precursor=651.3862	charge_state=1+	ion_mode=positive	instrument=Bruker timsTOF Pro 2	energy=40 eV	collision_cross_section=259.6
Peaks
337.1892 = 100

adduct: [2M+Na]+
formula: C19H26N2O2
fragments: 337.1892 C19H26N2NaO2+
rdbe: 8
